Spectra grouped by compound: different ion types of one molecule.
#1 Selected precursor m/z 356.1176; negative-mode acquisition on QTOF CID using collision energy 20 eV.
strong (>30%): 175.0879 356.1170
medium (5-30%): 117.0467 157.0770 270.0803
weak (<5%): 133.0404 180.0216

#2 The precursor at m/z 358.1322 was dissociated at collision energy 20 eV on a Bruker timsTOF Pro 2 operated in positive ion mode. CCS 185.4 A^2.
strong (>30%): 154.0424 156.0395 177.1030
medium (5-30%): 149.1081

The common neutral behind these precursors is 357.1249 from 356.1176 as [M-H]-, 357.1249 from 358.1322 as [M+H]+.
- Which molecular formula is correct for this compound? C19H20ClN3O2
- What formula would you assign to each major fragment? from the [M+H]+ precursor, 177.1030 C10H13N2O+; 154.0424 C8H9ClN+; 149.1081 C9H13N2+
- Structure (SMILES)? Cc1ccc(Cl)cc1NCC(=O)N1c2ccccc2NC(=O)C1(C)C
